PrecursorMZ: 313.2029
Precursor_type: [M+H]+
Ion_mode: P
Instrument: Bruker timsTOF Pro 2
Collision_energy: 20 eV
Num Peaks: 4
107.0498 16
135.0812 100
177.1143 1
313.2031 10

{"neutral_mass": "312.1950", "formula": "C18H24N4O", "groups": "tertiary amine; benzene ring; piperazine", "smiles": "c1cc(OCC)ccc1CN1CCN(c2ccc(C)nn2)CC1"}
